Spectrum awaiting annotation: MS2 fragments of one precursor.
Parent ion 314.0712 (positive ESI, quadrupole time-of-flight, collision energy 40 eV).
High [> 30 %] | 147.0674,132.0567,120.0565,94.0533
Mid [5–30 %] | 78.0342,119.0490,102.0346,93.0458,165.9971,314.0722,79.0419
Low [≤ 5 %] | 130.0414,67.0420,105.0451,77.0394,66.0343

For [M+H]+ the neutral molecule weighs 314.0712 - 1.0073 = 313.0639.
Mass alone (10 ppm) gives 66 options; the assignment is C14H11N5O2S, error +1.8 ppm, RDBE 12.
Interpretation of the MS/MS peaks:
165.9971 C7H4NO2S+, loss of C7H8N4
147.0674 C7H7N4+, loss of C7H5NO2S
132.0567 C7H6N3+, loss of C7H6N2O2S
120.0565 C6H6N3+, loss of C8H6N2O2S
102.0346 C7H4N+, loss of C7H8N4O2S
Here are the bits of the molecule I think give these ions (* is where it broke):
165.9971 *S(=O)(=O)c1ccc(C#N)cc1
147.0674 *NCc1nnc2ccccn12
132.0567 *Cc1nnc2ccccn12
120.0565 *c1nnc2ccccn12
The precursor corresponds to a C14H11N5O2S species with structure N#Cc1ccc(S(=O)(=O)NCc2nnc3ccccn23)cc1.
